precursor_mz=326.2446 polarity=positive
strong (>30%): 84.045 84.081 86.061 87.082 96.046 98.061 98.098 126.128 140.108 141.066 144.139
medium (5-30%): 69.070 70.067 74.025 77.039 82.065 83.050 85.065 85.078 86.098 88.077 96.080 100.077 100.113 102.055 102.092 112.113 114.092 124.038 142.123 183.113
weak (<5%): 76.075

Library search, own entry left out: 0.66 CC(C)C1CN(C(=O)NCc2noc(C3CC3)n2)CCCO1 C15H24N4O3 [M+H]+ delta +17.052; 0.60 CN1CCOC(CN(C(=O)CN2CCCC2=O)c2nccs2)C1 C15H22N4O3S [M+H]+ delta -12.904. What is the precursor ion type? [M+H]+. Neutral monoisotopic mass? 325.2365. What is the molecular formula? C17H31N3O3. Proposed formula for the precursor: C17H32N3O3+. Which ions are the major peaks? 144.139 C8H18NO+, 98.061 C5H8NO+, 86.061 C4H8NO+, 84.081 C5H10N+, 84.045 C4H6NO+. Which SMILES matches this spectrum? CCCN1CC(CNC(=O)N2CCCOC(C(C)C)C2)CC1=O. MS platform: Bruker timsTOF Pro 2. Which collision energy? 60 eV. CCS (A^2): 172.0.
